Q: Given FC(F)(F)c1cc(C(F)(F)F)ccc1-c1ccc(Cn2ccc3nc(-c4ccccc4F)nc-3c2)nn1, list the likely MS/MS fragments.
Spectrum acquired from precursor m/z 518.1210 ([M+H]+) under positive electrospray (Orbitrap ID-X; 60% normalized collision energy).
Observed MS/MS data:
122.0397 51
188.0431 537
201.0320 38
207.0416 40
208.0495 414
213.0697 181
214.0776 127 C12H9FN3+
226.0777 269 C13H9FN3+
227.0480 999
230.0727 62
237.0323 841
252.0930 253
253.0885 36
257.0385 674
276.0809 41
277.0449 162
279.1045 110
451.0980 44
458.1027 103 C25H12F4N5+
518.1209 122 C25H15F7N5+
